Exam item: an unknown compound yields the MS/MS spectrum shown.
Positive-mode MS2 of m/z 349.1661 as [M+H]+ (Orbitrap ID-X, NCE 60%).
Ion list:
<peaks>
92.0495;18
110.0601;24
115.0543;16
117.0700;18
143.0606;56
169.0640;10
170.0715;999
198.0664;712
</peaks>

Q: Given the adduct [M+H]+, what is the neutral mass? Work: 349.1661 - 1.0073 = 348.1588 Da.
formula_candidates=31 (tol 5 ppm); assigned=C20H20N4O2; error=+0.6 ppm; rdbe=13
Assigned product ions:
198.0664 C11H8N3O+, loss of C9H13NO
170.0715 C10H8N3+, loss of C10H13NO2
143.0606 C9H7N2+, loss of C11H14N2O2
Substructure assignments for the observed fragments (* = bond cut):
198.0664 *C(=O)c1ccc(Nc2ncccn2)cc1
170.0715 *c1ccc(Nc2ncccn2)cc1
What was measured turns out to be CC(NC(=O)c1ccc(Nc2ncccn2)cc1)C(O)c1ccccc1, i.e. C20H20N4O2.
